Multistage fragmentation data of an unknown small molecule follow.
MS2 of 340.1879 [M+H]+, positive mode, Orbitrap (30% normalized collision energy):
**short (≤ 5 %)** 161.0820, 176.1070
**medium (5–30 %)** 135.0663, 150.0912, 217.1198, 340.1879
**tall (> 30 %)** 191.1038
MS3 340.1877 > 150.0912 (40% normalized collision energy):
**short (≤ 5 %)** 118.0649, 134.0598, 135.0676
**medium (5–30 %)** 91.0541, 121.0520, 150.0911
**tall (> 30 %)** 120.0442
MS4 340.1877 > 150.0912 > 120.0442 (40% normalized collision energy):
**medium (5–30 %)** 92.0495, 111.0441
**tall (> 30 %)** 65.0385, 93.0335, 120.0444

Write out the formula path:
C17H22N7O+ -(C8H10N6)-> C9H12NO+ -(C2H6)-> C7H6NO+
Question: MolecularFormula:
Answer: C17H21N7O
Question: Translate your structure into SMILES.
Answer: CCn1nnc2c(N3CCN(c4ccccc4OC)CC3)ncnc21
